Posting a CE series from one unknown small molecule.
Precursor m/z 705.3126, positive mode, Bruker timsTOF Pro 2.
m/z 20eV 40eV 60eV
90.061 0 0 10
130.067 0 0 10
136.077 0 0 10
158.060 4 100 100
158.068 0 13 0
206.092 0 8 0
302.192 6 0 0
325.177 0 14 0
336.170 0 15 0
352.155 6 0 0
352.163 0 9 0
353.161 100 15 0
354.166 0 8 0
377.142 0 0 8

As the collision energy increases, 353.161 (C19H21N4O3+) gives way to 158.060 (C10H8NO+) as the dominant ion.
- Which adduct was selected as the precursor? [2M+H]+
- Assign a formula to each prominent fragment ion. 353.161 C19H21N4O3+; 158.060 C10H8NO+; 136.077 C8H10NO+
- Which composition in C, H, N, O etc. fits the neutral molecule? C19H20N4O3
- Structure, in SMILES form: Cc1nnc(C23COCC2CN(C(=O)c2cc4ccccc4n2C)C3)o1
